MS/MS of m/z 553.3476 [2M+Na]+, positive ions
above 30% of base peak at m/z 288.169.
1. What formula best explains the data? C14H23N3O2
2. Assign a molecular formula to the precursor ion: C28H46N6NaO4+
3. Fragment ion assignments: 288.169 C14H23N3NaO2+
4. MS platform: Bruker timsTOF Pro 2
5. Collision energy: 20 eV
6. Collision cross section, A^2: 230.6
